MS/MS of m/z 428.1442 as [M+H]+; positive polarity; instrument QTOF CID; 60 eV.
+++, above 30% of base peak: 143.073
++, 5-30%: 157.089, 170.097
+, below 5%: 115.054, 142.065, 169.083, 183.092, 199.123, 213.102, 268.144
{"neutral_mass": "427.1366", "precursor_ion": "C22H23FN3O3S+", "fragments": "143.073 C10H9N+; 142.065 C10H8N+", "formula": "C22H22FN3O3S", "rdbe": "13", "groups": "amide; sulfonamide; benzene ring; pyridine; aryl fluoride", "smiles": "Cc1cc(C(=O)N2CCCN(S(=O)(=O)c3ccc(F)cc3)CC2)c2ccccc2n1"}
